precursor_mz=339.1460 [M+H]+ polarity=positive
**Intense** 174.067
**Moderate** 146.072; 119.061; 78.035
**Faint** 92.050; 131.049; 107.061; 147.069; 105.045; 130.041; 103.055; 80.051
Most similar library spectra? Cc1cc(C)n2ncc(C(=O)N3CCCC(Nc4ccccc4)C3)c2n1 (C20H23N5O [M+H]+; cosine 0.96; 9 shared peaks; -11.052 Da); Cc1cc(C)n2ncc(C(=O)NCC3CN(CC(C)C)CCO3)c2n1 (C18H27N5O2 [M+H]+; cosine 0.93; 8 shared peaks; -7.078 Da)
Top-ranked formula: C18H18N4O3
What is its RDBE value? 12
Inferred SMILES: Cc1cc(C)n2ncc(C(=O)NCC(C(=O)O)c3ccccc3)c2n1
Identify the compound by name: 3-({5,7-dimethylpyrazolo[1,5-a]pyrimidin-3-yl}formamido)-2-phenylpropanoic acid
Which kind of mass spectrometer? Bruker timsTOF Pro 2
Energy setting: 60 eV
Collision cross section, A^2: 176.5
